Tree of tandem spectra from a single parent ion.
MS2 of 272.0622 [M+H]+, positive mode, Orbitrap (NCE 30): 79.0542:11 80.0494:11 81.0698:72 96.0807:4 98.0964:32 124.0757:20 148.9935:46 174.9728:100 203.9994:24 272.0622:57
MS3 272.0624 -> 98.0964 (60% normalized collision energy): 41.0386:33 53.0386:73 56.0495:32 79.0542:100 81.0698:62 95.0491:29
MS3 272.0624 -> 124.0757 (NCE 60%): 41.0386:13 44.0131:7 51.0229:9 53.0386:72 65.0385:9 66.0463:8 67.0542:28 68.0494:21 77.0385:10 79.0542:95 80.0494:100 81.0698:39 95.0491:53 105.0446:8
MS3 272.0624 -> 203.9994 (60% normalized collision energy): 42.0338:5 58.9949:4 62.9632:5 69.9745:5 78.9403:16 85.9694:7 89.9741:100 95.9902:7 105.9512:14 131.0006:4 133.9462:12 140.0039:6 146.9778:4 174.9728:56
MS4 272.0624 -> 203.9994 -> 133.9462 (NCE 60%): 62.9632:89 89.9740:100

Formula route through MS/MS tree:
C11H15ClN3OS+ -(C5H3ClN2OS)-> C6H12N+
C11H15ClN3OS+ -(C4H5ClN2S)-> C7H10NO+
C11H15ClN3OS+ -(C5H8)-> C6H7ClN3OS+
Q: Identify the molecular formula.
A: C11H14ClN3OS
Q: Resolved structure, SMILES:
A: Cc1nsc(NC(=O)N2CC3CCCC32)c1Cl
